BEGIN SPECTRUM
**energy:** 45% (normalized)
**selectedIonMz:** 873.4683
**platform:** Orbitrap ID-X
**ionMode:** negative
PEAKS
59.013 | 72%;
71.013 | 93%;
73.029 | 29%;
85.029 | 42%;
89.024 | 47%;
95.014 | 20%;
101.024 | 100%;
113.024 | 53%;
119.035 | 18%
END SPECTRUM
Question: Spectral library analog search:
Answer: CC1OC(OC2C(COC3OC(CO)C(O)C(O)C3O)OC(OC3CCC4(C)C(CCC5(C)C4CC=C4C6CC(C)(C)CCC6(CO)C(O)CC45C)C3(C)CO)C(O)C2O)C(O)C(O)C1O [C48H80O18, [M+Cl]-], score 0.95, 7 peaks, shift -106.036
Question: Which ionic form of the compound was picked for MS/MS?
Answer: [M-H]-
Question: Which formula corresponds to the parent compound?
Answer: C40H74O20
Question: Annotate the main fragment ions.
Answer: 113.024 C5H5O3-; 101.024 C4H5O3-; 95.014 C5H3O2-; 89.024 C3H5O3-; 85.029 C4H5O2-; 73.029 C3H5O2-; 71.013 C3H3O2-; 59.013 C2H3O2-
Question: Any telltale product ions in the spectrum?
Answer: 113.024 = hexuronic-acid or hexose ring fragment; 59.013 = acetate or sugar cross-ring ion
Question: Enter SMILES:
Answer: CC(CCCCCC(CCCCCCCCCCCC(CC(=O)O)OC1OC(CO)C(O)C(O)C1O)OC1OC(CO)C(O)C(O)C1O)OC1OC(CO)C(O)C(O)C1O
Question: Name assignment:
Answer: 3,15,21-tris[[(2R,3R,4S,5S,6R)-3,4,5-trihydroxy-6-(hydroxymethyl)oxan-2-yl]oxy]docosanoic acid
